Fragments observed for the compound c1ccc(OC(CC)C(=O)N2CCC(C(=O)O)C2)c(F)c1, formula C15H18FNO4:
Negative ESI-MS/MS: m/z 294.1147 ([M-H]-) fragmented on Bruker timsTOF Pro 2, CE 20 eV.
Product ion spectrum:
pic 111.025 / 22 | pic 148.078 / 15 | pic 164.089 / 15 | pic 176.072 / 42 | pic 196.077 / 8 | pic 201.080 / 19 | pic 202.124 / 44 | pic 294.115 / 100
